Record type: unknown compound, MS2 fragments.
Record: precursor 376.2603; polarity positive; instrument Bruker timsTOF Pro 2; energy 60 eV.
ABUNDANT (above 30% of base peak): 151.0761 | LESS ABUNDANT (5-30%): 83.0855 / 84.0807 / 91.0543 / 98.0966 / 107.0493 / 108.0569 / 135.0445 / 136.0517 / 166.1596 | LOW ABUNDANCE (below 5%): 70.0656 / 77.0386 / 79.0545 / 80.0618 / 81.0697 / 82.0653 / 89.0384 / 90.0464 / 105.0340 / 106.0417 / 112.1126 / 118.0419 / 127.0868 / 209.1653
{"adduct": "[M+H]+", "neutral_mass": "375.2522", "formula": "C21H33N3O3", "rdbe": "7", "groups": "methoxy, tertiary amine, urea, benzene ring, piperidine", "smiles": "COc1ccc(CNC(=O)NC2CCN(CC3CCCC3)CC2)cc1OC"}
